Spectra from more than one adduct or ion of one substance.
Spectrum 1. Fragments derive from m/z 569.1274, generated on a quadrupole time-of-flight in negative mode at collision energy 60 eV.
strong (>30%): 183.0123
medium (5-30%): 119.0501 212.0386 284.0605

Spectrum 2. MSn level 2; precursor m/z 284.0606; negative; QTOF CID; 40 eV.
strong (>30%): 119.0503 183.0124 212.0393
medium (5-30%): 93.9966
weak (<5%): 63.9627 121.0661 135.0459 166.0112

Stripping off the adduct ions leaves 285.0673 from 569.1274 as [2M-H]-, 285.0679 from 284.0606 as [M-H]-.
Question: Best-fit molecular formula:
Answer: C12H15NO5S
Question: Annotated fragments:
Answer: from the [2M-H]- precursor, 284.0605 C12H14NO5S-, 212.0386 C9H10NO3S-, 183.0123 C8H7O3S-, 119.0501 C8H7O-
Question: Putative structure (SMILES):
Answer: CC(C(=O)O)N(C)S(=O)(=O)c1ccc2c(c1)CCO2
